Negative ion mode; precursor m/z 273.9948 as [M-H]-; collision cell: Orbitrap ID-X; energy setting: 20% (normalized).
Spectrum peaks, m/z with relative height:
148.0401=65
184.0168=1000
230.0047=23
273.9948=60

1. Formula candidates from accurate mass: C10H10ClNO4S (+0.6 ppm), C9H2FN7OS (-1.7 ppm), C8H9N3O4S2 (-5.0 ppm); 24 CHNOPSFCl formulas within 5 ppm
2. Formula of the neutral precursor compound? C10H10ClNO4S
3. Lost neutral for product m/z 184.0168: C2H2O2S
4. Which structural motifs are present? carboxylic acid; amide; thioether; furan; aryl chloride
5. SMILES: O=C(NC1(C(=O)O)CCSC1)c1ccc(Cl)o1
